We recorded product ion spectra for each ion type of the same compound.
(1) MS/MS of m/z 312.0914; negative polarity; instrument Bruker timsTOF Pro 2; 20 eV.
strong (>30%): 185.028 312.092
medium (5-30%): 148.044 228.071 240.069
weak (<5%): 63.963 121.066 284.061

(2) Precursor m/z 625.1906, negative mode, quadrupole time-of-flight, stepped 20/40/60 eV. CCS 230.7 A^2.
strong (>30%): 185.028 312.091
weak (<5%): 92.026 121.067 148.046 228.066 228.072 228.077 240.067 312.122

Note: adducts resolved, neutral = 313.0987 from 312.0914 as [M-H]-, 313.0989 from 625.1906 as [2M-H]-.
formula: C14H19NO5S
fragments: from the [M-H]- precursor, 240.069 C11H14NO3S-, 228.071 C10H14NO3S-, 185.028 C8H9O3S-, 148.044 C5H10NO2S-
smiles: CCOc1cccc(S(=O)(=O)N(CC)C2(C(=O)O)CC2)c1
name: 1-(N-ethyl-3-ethoxybenzenesulfonamido)cyclopropane-1-carboxylic acid
